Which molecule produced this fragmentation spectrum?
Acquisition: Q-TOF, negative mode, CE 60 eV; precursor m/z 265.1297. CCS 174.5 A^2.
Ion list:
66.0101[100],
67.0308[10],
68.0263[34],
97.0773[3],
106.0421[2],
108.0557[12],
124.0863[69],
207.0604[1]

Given [M-H]-, one obtains M = 265.1297 + 1.0073 = 266.1370 Da.
Elemental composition C12H18N4O3 (-3.4 ppm, RDBE 6), picked from 12 formulas within 10 ppm.
What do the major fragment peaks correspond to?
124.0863 C6H10N3-, loss of C6H7NO3
108.0557 C5H6N3-, loss of C7H11NO3
68.0263 C2H2N3-, loss of C10H15NO3
66.0101 C2N3-, loss of C10H17NO3
Record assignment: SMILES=C(=O)(NCC1(C(=O)O)CC1)c1ncn(C(C)(C)C)n1; formula=C12H18N4O3
